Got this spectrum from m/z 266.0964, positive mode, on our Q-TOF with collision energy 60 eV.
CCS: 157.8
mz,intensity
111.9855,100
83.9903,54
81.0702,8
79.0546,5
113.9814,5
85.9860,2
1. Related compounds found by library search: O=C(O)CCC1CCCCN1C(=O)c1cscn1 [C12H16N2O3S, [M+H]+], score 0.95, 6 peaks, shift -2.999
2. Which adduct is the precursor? [M+H]+
3. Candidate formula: C12H15N3O2S
4. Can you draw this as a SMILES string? O=C1CN(C(=O)c2cscn2)C2CCCCC2N1
